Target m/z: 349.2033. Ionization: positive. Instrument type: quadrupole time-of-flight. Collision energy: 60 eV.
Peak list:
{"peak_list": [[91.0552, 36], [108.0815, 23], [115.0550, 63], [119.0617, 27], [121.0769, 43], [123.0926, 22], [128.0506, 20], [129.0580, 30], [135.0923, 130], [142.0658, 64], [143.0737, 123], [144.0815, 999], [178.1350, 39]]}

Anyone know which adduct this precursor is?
[M+H]+
What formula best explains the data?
C21H24N4O
Inferred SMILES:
c1cncc(N2CCN(C(=O)Cc3c[nH]c4c(C)cccc34)CC2)c1C
